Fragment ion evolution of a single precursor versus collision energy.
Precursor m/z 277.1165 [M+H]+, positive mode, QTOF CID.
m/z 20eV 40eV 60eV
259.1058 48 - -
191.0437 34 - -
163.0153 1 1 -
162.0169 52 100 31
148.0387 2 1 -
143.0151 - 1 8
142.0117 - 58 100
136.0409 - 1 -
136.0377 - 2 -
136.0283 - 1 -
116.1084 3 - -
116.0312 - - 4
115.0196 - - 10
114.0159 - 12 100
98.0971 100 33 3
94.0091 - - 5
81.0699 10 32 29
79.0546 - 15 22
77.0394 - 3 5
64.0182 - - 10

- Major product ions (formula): 259.1058 C12H14F3N2O+; 191.0437 C7H6F3N2O+; 162.0169 C6H3F3NO+; 98.0971 C6H12N+; 81.0699 C6H9+; 79.0546 C6H7+
- Elemental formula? C12H15F3N2O2
- Compound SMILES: O=C(NCC1CCCC1O)c1ccc(C(F)(F)F)[nH]1
